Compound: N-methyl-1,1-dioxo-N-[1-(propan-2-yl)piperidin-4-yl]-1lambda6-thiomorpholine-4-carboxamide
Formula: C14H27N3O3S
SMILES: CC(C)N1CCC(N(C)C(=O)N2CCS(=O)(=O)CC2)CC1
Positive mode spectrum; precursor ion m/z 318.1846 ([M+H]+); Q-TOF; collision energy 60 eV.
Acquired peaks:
large (> 30 %) at m/z 84.0813,126.1283.
medium (5–30 %) at m/z 67.0552,82.0657,136.0424.
small (≤ 5 %) at m/z 70.0291,124.1127.
Ion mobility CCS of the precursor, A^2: 170.7
